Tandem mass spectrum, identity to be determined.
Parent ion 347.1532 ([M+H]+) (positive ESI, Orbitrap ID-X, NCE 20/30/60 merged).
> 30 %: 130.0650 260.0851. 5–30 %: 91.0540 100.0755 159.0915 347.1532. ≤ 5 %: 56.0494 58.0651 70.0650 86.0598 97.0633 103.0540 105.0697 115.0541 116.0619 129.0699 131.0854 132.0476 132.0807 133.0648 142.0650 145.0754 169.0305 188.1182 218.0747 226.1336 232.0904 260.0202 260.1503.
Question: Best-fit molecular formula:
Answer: C17H22N4O2S
Question: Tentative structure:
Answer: c1ccccc1CCc1nnc(SCC(=O)N2CCOCC2)n1C
